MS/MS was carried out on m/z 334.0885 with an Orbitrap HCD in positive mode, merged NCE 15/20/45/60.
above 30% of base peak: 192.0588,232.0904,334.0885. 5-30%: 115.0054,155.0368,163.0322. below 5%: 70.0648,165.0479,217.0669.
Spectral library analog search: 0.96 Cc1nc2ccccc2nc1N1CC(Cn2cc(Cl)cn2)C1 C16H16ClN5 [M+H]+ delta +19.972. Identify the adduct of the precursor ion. [M+H]+. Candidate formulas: C8H15F3N5O4P (-0.5 ppm), C15H16ClN5S (-0.8 ppm), C10H13F2N7O2S (-2.2 ppm); 39 CHNOPSFCl formulas within 5 ppm. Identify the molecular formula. C15H16ClN5S. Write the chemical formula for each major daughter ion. 232.0904 C12H14N3S+, 192.0588 C9H10N3S+, 163.0322 C8H7N2S+. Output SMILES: Cc1sc2ncnc(N3CC(Cn4cc(Cl)cn4)C3)c2c1C.
